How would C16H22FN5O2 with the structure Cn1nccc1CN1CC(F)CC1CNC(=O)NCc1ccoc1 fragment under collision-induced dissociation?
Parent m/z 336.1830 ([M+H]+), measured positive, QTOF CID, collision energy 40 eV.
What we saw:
95.0609: 100 [C5H7N2+]
102.0720: 6 [C5H9FN+]
175.0868: 4 [C10H11N2O+]
